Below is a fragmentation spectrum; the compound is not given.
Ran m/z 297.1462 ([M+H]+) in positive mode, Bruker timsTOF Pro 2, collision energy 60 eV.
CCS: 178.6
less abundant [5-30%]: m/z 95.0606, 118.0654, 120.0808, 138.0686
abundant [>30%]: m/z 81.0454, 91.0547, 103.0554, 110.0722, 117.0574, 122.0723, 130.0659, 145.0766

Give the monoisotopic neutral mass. 296.1386
What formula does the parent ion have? C15H17N6O+
Propose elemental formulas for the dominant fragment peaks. 122.0723 C6H8N3+, 110.0722 C5H8N3+, 95.0606 C5H7N2+, 91.0547 C7H7+, 81.0454 C4H5N2+
Which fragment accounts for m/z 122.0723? C6H8N3+
Precursor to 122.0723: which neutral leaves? C9H9N3O
Q: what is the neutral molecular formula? C15H16N6O
Double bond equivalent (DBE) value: 11
Present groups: amide; benzene ring; pyrazole
Best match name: N-(1,3-dimethyl-1H-pyrazol-5-yl)-1-(3-methylphenyl)-1H-1,2,3-triazole-4-carboxamide
Structural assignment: Cc1cccc(-n2cc(C(=O)Nc3cc(C)nn3C)nn2)c1
